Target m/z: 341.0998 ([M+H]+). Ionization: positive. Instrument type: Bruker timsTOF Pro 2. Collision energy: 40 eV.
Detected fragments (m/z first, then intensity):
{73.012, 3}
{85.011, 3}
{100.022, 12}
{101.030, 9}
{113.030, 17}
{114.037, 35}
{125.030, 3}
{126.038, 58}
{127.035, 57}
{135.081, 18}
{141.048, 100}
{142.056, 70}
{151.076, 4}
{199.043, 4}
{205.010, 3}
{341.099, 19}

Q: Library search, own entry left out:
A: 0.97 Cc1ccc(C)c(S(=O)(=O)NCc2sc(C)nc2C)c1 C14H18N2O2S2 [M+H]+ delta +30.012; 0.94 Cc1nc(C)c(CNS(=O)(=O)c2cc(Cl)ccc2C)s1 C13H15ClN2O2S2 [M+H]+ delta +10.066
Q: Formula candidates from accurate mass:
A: C15H20N2O3S2 (+2.9 ppm), C14H17ClN4O4 (-3.8 ppm), C13H22FO5PS (+4.6 ppm), C9H17ClN6O6 (+8.0 ppm); 93 CHNOPSFCl formulas within 10 ppm
Q: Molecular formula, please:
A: C15H20N2O3S2
Q: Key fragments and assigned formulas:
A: 142.056 C6H10N2S+; 141.048 C6H9N2S+; 135.081 C9H11O+; 126.038 C6H8NS+; 114.037 C5H8NS+
Q: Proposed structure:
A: COc1cc(C)c(S(=O)(=O)NCc2sc(C)nc2C)cc1C
Q: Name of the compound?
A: N-[(2,4-dimethyl-1,3-thiazol-5-yl)methyl]-4-methoxy-2,5-dimethylbenzene-1-sulfonamide
